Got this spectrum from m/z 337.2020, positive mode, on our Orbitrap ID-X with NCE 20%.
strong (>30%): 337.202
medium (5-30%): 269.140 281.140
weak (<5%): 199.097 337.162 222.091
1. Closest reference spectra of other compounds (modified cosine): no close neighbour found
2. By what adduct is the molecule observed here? [M+H]+
3. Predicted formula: C20H24N4O
4. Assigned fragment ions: 281.140 C16H17N4O+; 269.140 C15H17N4O+
5. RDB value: 11
6. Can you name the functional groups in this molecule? benzene ring; pyridine
7. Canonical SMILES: CCCc1nc(-c2cc3ccc(C)cc3nc2NC2CCCC2)no1
